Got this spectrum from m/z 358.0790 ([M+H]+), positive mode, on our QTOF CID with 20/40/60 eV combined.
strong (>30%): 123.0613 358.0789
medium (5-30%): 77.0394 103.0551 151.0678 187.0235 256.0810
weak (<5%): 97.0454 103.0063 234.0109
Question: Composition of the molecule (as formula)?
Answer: C15H17ClFN3O2S
Question: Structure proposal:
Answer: Cc1cc(S(=O)(=O)N2CCC(n3cc(Cl)cn3)C2)cc(C)c1F
